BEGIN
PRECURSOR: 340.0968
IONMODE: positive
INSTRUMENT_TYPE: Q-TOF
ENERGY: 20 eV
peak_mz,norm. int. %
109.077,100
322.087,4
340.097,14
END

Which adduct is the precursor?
[M+H]+
Assigned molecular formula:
C14H17N3O5S
Deduced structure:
CCc1cc(CNS(=O)(=O)c2ccc(C(=O)O)c(OC)c2)[nH]n1
